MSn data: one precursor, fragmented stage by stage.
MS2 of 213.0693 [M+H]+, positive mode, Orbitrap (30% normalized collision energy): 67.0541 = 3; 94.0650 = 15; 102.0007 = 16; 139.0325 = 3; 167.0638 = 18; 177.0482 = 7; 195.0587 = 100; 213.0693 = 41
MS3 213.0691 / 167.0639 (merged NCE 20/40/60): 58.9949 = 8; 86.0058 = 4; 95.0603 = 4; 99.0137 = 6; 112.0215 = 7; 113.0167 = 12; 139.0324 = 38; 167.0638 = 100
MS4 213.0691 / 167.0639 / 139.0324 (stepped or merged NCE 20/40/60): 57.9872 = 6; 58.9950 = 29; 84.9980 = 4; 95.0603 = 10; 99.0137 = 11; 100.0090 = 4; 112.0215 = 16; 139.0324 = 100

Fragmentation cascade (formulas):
C9H13N2O2S+, minus CH2O2 gives C8H11N2S+, minus C2H4 gives C6H7N2S+
1. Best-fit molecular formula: C9H12N2O2S
2. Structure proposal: c1cnc(N2CCCC(C(=O)O)C2)s1
3. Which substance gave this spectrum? 1-(thiazol-2-yl)piperidine-3-carboxylic acid
